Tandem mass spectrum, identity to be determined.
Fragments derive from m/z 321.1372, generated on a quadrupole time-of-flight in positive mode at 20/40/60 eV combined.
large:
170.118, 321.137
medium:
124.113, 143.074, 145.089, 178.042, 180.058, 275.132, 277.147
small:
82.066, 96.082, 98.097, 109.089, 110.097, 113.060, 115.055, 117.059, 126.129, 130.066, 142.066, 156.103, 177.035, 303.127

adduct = [M+H]+
formula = C17H21ClN2O2
groups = carboxylic acid; tertiary amine; benzene ring; indole; piperidine; aryl chloride
smiles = CC1(C(=O)O)CCCN(CCn2ccc3cc(Cl)ccc32)C1
